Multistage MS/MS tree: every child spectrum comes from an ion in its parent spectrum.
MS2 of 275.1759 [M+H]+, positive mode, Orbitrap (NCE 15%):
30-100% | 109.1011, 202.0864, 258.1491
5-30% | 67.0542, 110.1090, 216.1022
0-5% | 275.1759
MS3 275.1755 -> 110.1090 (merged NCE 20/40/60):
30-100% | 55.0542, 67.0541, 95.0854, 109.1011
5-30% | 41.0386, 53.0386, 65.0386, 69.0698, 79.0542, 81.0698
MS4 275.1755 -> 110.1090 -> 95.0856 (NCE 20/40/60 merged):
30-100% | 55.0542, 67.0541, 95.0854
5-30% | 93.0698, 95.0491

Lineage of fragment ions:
C16H23N2O2+ -(C8H9N2O2)-> C8H14+ -(CH3)-> C7H11+
Q: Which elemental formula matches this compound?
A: C16H22N2O2
Q: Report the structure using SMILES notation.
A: COc1cc(OC2C(C)(C)C(N)C2(C)C)ccc1C#N
